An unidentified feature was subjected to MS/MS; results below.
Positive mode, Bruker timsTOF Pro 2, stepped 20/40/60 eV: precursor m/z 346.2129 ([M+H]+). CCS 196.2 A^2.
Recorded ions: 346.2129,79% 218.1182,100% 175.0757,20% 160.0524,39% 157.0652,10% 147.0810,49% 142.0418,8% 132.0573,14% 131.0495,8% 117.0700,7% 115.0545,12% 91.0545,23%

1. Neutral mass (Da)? 345.2052
2. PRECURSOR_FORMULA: C19H28N3O3+
3. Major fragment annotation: 218.1182 C13H16NO2+; 175.0757 C11H11O2+; 147.0810 C10H11O+; 132.0573 C7H6N3+; 91.0545 C7H7+
4. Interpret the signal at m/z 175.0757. C11H11O2+
5. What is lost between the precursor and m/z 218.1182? C6H12N2O
6. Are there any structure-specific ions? 91.0545 = benzyl/tropylium
7. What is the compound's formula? C19H27N3O3
8. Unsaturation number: 8
9. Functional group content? amide; methoxy; tertiary amine; benzene ring; piperazine
10. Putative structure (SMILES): COc1ccc(C2CC2C(=O)NCCN2CCN(C(C)=O)CC2)cc1
